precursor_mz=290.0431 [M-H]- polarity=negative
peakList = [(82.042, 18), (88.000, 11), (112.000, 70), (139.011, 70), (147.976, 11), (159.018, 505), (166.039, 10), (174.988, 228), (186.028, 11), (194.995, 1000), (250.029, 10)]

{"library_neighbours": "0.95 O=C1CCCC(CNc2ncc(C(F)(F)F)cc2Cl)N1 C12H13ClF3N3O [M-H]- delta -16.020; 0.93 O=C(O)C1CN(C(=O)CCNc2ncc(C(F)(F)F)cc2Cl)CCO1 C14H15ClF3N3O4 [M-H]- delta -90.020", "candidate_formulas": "C13H13N3OS2 (+1.3 ppm), C10H9ClF3N5 (+1.8 ppm), C12H15ClFNO2S (+2.6 ppm), C15H14ClNOS (+6.6 ppm), C9H10F5NO4 (-9.0 ppm); 54 CHNOPSFCl formulas within 10 ppm", "formula": "C10H9ClF3N5", "fragments": "194.995 C6H3ClF3N2-; 174.988 C6H2ClF2N2-; 159.018 C6H2F3N2-; 139.011 C6HF2N2-", "smiles": "FC(F)(F)c1cnc(NCCc2c[nH]nn2)c(Cl)c1", "instrument": "Bruker timsTOF Pro 2", "collision_energy": "40 eV", "ccs": "159.2"}
